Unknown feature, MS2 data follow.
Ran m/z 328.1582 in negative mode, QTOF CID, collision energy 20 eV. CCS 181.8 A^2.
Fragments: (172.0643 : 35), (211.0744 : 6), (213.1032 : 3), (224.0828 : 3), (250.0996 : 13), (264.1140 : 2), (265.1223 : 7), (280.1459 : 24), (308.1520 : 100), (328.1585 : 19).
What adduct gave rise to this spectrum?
[M-H]-
Neutral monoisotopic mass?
329.1652
Which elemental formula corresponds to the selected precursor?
C17H19FN5O-
Interpreted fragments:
308.1520 C17H18N5O-
Propose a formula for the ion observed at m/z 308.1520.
C17H18N5O-
Neutral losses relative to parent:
FH (hydrogen fluoride) to 308.1520
Give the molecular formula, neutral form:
C17H20FN5O
Sum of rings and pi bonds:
10
Which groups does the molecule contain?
amide, benzene ring, aryl fluoride
Molecular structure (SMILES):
CC(CC(=O)Nc1cc(-n2nnnc2C2CC2)ccc1F)C1CC1
